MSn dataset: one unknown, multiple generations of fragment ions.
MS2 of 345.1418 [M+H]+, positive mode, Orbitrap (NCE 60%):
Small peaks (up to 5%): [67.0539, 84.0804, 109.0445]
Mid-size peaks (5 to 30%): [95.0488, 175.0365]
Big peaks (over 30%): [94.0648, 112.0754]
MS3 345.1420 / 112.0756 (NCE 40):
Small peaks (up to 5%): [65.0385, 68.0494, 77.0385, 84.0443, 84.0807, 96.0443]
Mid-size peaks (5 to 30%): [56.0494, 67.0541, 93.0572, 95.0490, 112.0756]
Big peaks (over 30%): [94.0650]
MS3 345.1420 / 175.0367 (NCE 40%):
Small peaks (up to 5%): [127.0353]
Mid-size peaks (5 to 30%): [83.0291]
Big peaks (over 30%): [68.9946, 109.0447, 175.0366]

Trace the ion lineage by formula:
C16H20F3N2O3+, minus C10H10F3NO2 gives C6H10NO+
C16H20F3N2O3+, minus C8H14N2O2 gives C8H6F3O+
FORMULA: C16H19F3N2O3
SMILES: CN(Cc1ccc(OC(F)(F)F)cc1)C(=O)C1CC2OCCC2N1
NAME: rac-(3aR,5R,6aR)-N-methyl-N-{[4-(trifluoromethoxy)phenyl]methyl}-hexahydro-2H-furo[3,2-b]pyrrole-5-carboxamide
